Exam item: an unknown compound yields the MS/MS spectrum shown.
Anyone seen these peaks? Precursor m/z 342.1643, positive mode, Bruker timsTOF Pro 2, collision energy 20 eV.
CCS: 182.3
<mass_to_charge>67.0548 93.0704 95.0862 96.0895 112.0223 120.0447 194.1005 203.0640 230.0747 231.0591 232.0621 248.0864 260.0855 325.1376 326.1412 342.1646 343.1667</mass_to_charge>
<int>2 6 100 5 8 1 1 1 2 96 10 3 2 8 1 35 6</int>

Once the [M+H]+ adduct is accounted for, M = 342.1643 - 1.0073 = 341.1570 Da.
formula_candidates=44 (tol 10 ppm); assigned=C19H23N3OS; error=+2.5 ppm; rdbe=10
Proposed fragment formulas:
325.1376 C19H21N2OS+, loss of ammonia (H3N)
248.0864 C12H14N3OS+, loss of C7H10
231.0591 C12H11N2OS+, loss of C7H13N
112.0223 C5H6NS+, loss of C14H18N2O
95.0862 C7H11+, loss of C12H13N3OS
93.0704 C7H9+, loss of C12H15N3OS
Bond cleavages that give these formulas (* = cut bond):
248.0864 *NC(=O)c1cccc(NCc2nc(C)cs2)c1
231.0591 *C(=O)c1cccc(NCc2nc(C)cs2)c1
112.0223 *Cc1nc(C)cs1
95.0862 *C(C1CC1)C1CC1
Formula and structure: C19H23N3OS; Cc1csc(CNc2cccc(C(=O)NC(C3CC3)C3CC3)c2)n1
